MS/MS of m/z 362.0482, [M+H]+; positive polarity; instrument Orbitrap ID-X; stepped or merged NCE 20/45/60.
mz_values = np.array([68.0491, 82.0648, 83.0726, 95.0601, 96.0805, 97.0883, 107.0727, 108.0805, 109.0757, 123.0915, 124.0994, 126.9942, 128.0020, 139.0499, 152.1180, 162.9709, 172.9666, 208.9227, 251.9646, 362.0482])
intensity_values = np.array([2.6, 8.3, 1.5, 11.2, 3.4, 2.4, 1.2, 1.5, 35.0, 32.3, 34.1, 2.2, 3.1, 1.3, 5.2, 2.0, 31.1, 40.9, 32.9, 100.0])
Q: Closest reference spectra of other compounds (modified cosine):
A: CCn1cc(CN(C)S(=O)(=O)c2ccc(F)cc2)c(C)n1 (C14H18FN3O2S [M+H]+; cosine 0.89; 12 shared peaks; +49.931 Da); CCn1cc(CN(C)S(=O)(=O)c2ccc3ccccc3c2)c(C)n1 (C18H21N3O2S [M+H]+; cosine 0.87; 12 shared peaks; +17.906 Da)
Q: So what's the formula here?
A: C14H17Cl2N3O2S
Q: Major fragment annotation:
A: 251.9646 C8H8Cl2NO2S+, 208.9227 C6H3Cl2O2S+, 124.0994 C7H12N2+, 123.0915 C7H11N2+, 109.0757 C6H9N2+
Q: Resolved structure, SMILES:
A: CCn1ncc(CN(C)S(=O)(=O)c2cc(Cl)ccc2Cl)c1C
Q: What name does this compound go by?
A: 2,5-dichloro-N-[(1-ethyl-5-methyl-1H-pyrazol-4-yl)methyl]-N-methylbenzenesulfonamide
